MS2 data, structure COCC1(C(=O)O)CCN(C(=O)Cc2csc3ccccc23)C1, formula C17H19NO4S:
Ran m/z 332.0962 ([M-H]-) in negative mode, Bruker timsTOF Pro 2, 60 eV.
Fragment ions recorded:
226.0716|21 = C14H12NS-,173.0073|29 = C10H5OS-,147.0267|37 = C9H7S-,146.0187|100 = C9H6S-,133.0106|26 = C8H5S-,109.0115|28,94.0661|36 = C6H8N-,92.0500|33 = C6H6N-
Collision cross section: 193.4
